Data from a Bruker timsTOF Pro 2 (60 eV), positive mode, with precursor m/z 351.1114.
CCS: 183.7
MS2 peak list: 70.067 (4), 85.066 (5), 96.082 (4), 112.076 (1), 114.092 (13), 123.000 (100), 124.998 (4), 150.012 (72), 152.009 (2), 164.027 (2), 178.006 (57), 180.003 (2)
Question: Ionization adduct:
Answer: [M+H]+
Question: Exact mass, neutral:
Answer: 350.1033
Question: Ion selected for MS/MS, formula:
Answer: C17H20ClN2O4+
Question: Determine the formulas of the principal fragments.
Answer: 178.006 C9H5ClNO+, 150.012 C8H5ClN+, 114.092 C6H12NO+
Question: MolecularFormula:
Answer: C17H19ClN2O4
Question: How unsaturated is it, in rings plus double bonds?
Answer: 9
Question: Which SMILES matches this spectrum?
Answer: O=C(O)CCN(CC1CCCO1)C(=O)c1cc2ccc(Cl)cc2[nH]1
Question: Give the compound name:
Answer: 3-[1-(6-chloro-1H-indol-2-yl)-N-[(oxolan-2-yl)methyl]formamido]propanoic acid
